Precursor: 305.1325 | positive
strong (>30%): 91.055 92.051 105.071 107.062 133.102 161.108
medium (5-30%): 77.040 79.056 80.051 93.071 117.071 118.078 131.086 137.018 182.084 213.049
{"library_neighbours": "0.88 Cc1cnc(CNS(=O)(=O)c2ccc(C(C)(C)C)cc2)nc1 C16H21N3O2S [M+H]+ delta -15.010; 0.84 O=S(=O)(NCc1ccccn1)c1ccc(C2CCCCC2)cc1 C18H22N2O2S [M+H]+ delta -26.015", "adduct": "[M+H]+", "candidate_formulas": "C14H14F2N6 (+1.4 ppm), C16H20N2O2S (+2.2 ppm), C9H20F3N4O2P (-7.8 ppm), C11H18F2N6S (-9.7 ppm); 42 CHNOPSFCl formulas within 10 ppm", "formula": "C16H20N2O2S", "fragments": "133.102 C10H13+, 131.086 C10H11+, 107.062 C6H7N2+, 105.071 C8H9+, 91.055 C7H7+", "smiles": "CCC(C)c1ccc(S(=O)(=O)NCc2ccccn2)cc1", "instrument": "Bruker timsTOF Pro 2", "collision_energy": "40 eV", "ccs": "177.2"}
